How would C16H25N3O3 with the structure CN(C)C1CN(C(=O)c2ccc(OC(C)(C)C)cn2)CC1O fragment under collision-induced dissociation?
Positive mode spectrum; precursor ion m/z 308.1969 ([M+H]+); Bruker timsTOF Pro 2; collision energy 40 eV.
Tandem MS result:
83.061;5, 84.082;3, 94.030;77, 108.045;5,
112.040;6, 122.025;100, 151.051;6, 161.072;4,
163.052;4, 189.067;8, 190.099;5, 208.109;9
Collision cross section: 178.2
